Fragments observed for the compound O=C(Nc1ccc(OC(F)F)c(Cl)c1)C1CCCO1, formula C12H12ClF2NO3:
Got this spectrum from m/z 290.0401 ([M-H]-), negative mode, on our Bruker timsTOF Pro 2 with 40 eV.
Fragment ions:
strong (>30%): 167.9858
medium (5-30%): 192.0032 171.9966 140.9990 186.0560 222.0328
weak (<5%): 290.0407 132.0095 136.0205 239.0351
CCS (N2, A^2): 161.5
